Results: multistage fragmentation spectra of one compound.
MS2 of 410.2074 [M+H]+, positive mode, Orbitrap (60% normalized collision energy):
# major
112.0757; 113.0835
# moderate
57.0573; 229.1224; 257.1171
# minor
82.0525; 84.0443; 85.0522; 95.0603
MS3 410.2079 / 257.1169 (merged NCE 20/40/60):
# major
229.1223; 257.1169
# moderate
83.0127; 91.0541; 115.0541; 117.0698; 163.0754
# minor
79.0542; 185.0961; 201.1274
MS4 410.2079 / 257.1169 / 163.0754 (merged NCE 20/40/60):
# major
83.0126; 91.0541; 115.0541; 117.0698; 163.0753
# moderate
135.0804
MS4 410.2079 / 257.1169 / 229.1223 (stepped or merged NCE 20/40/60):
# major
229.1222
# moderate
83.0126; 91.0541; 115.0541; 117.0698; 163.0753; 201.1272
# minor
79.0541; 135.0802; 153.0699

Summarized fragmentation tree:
C23H28N3O4+, minus C7H11N3O gives C16H17O3+, minus CO gives C15H17O2+
1. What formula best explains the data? C23H27N3O4
2. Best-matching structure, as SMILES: Cc1c(OC(C)C(=O)NCCCn2ccnc2)ccc2c3c(c(=O)oc12)CCCC3
